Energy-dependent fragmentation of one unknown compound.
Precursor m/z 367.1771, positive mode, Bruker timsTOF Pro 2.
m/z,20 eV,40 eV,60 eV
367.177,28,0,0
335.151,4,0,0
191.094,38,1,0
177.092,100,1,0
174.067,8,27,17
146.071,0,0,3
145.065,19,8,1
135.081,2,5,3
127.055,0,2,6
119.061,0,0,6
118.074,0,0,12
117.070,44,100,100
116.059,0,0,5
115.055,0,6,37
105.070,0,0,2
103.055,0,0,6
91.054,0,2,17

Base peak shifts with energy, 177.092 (C11H13O2+) first, then 117.070 (C9H9+) at the top of the ramp.
1. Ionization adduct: [M+H]+
2. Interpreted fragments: 191.094 C9H11N4O+; 177.092 C11H13O2+; 174.067 C9H8N3O+; 145.065 C10H9O+; 117.070 C9H9+; 115.055 C9H7+; 91.054 C7H7+
3. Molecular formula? C20H22N4O3
4. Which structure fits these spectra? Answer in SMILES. COC(=O)CCC(NC(=O)c1cn2cc(CN)ccc2n1)c1ccccc1
